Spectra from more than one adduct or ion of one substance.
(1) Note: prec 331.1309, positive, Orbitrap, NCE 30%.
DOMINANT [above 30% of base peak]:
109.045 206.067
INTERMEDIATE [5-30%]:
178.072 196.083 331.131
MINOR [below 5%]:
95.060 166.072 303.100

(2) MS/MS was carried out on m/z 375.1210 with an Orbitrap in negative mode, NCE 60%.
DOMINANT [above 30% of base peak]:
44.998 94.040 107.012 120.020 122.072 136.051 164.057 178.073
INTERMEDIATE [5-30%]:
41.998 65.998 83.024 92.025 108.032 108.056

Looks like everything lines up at 330.1236 from 331.1309 as [M+H]+; 330.1228 from 375.1210 as [M+HCOO]- neutral.
Formula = C15H15FN6O2
Fragments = from the [M+H]+ precursor, 206.067 C8H8N5O2+, 178.072 C7H8N5O+, 109.045 C7H6F+
Smiles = CCn1nnc2c(=O)n(CC(=O)NCc3ccc(F)cc3)cnc21
